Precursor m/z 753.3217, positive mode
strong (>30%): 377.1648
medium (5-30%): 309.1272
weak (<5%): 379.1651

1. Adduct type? [2M+H]+
2. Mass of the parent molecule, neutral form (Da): 376.1569
3. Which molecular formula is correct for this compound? C18H24N4O3S
4. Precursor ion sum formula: C36H49N8O6S2+
5. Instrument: Bruker timsTOF Pro 2
6. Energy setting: 40 eV
7. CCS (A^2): 255.8
